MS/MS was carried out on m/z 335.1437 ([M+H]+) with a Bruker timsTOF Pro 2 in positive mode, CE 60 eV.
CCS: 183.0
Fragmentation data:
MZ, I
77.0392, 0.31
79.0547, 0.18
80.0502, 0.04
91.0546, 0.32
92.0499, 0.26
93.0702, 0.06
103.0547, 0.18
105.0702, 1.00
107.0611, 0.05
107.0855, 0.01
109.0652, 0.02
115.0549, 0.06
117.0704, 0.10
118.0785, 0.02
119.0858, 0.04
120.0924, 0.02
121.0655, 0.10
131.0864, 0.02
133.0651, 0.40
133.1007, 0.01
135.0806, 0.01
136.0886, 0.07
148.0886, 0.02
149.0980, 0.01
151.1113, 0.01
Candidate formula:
C17H22N2O3S
Can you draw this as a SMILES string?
COc1cc(C)c(C(C)C)cc1S(=O)(=O)NCc1ccccn1
